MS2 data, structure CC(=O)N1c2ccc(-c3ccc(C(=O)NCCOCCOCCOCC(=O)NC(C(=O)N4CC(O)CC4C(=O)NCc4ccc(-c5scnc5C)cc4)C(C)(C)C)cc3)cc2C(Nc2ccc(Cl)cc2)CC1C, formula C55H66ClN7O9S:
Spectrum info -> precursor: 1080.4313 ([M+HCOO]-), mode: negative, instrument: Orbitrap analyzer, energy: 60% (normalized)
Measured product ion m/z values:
High (> 30 %): 126.0114 [C6H5ClN-], 174.0381, 259.0907 [C14H15N2OS-], 316.1121 [C16H18N3O2S-]
Mid (5–30 %): 66.0345 [C4H4N-], 74.0243, 82.0294 [C4H4NO-], 84.0452 [C4H6NO-], 105.0553, 147.0272, 164.1079, 168.0221, 229.0435 [C12H9N2OS-], 231.0596 [C12H11N2OS-], 257.0758 [C14H13N2OS-], 272.0868, 289.1346, 298.1017 [C16H16N3OS-], 307.1452, 314.0971 [C16H16N3O2S-]
